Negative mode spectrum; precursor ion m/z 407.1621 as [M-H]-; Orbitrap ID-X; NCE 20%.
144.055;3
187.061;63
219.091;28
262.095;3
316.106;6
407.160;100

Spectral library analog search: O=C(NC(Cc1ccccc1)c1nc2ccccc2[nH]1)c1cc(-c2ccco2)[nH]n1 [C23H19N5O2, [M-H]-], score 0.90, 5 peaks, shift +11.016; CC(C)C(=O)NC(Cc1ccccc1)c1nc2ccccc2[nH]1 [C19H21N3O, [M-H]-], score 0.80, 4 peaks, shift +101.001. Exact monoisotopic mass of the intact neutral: 408.1699. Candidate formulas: C17H30Cl2N4O3 (-0.3 ppm), C14H26F2N8S2 (+0.9 ppm), C24H20N6O (-1.2 ppm); 70 CHNOPSFCl formulas within 5 ppm. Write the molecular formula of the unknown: C24H20N6O. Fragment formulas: 316.106 C17H12N6O-; 219.091 C15H11N2-; 187.061 C9H7N4O-. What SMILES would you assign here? O=C(NC(Cc1ccccc1)c1nc2ccccc2[nH]1)c1cc(-c2ccccn2)n[nH]1.
